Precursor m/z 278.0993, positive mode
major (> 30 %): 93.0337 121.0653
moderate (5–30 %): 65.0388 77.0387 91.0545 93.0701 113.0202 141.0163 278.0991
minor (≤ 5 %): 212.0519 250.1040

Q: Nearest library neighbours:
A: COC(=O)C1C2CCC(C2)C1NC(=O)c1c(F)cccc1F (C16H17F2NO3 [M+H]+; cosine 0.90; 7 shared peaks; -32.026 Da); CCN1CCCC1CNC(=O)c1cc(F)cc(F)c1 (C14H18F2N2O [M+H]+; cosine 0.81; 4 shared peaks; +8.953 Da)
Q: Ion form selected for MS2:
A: [M+H-CH3OH]+
Q: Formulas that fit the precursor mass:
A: C9H17F2N7OS (-0.3 ppm), C19H19NOS (-1.6 ppm), C16H17F2NO3 (+1.9 ppm), C14H19F4NS (+2.6 ppm); 34 CHNOPSFCl formulas within 10 ppm
Q: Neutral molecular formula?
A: C16H17F2NO3
Q: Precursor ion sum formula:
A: C15H14F2NO2+
Q: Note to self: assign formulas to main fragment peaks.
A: 141.0163 C7H3F2O+; 121.0653 C8H9O+; 113.0202 C6H3F2+; 93.0337 C6H5O+; 65.0388 C5H5+
Q: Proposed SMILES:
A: COC(=O)C1C2CCC(C2)C1NC(=O)c1cccc(F)c1F
Q: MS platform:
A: Bruker timsTOF Pro 2
Q: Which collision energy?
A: 20/40/60 eV combined
Q: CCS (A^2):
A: 156.1
